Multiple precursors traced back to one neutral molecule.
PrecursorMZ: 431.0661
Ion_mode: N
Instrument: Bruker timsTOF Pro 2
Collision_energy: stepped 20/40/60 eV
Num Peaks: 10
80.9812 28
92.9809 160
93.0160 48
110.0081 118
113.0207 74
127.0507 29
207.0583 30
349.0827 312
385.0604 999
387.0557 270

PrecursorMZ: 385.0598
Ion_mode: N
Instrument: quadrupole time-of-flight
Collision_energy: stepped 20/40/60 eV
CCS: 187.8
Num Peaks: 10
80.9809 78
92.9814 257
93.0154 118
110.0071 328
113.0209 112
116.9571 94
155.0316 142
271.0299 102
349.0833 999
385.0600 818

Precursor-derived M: 386.0679 from 431.0661 as [M+HCOO]-; 386.0671 from 385.0598 as [M-H]-.
1. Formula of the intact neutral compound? C17H17ClF2N2O2S
2. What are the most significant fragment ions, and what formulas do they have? from the [M+HCOO]- precursor, 385.0604 C17H16ClF2N2O2S-; 349.0827 C17H15F2N2O2S-; 113.0207 C6H3F2-; 92.9809 C5HS-
3. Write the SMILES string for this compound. s1c(Cl)ccc1CNC(=O)CN1CCOC(c2ccc(F)cc2F)C1
